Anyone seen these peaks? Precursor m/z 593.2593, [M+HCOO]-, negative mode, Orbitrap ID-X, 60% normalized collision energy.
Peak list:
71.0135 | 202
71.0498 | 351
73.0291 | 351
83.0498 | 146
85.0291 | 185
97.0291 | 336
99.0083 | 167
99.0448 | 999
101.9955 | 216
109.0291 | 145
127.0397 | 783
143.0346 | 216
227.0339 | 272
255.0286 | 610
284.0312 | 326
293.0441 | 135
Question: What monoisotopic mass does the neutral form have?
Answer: 548.2621
Question: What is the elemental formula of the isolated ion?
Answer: C30H41O12-
Question: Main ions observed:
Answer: 127.0397 C6H7O3-; 99.0448 C5H7O2-; 97.0291 C5H5O2-; 73.0291 C3H5O2-; 71.0498 C4H7O-
Question: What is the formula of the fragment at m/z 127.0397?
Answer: C6H7O3-
Question: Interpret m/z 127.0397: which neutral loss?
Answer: C24H34O9
Question: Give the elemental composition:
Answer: C29H40O10
Question: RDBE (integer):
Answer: 10
Question: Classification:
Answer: Lipids and lipid-like molecules > Steroids and steroid derivatives > Steroid lactones
Question: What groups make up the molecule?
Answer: lactone; aldehyde; alcohol; steroid-type tetracycle
Question: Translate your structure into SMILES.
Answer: CC1CC(O)C2(O)OC3CC4(C=O)C(CCC5C4CCC4(C)C(O)(C6=CC(=O)OC6)CCC54O)CC3OC2O1
